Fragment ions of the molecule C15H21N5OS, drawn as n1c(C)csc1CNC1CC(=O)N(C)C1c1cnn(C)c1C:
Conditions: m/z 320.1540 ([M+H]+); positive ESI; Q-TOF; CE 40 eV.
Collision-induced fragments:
high [>30%]:
112.0225 [C5H6NS+]	109.0770 [C6H9N2+]	192.1137 [C10H14N3O+]	177.0905 [C9H11N3O+]
mid [5-30%]:
164.1193 [C9H14N3+]	150.1031 [C8H12N3+]	133.0768 [C8H9N2+]	135.0926 [C8H11N2+]	193.0435 [C9H9N2OS+]	112.0642	190.0986 [C10H12N3O+]	149.0955
CCS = 175.9
